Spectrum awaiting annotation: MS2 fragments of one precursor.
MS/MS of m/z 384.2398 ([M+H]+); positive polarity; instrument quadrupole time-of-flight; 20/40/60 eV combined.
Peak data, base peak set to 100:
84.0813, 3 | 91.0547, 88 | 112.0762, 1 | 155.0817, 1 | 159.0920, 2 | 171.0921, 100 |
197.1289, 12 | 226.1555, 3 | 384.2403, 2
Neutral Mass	383.2321
Precursor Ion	C21H30N5O2+
Fragments	197.1289 C10H17N2O2+, 171.0921 C11H11N2+, 91.0547 C7H7+, 84.0813 C5H10N+
Diagnostic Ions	91.0547 = benzyl/tropylium, 84.0813 = tetrahydropyridinium (piperidine type)
Formula	C21H29N5O2
Rdbe	10
Groups	amide; urea; benzene ring; piperidine; pyrazole
Smiles	CC(C)NC(=O)C1CCCN(C(=O)NCc2cnn(Cc3ccccc3)c2)C1
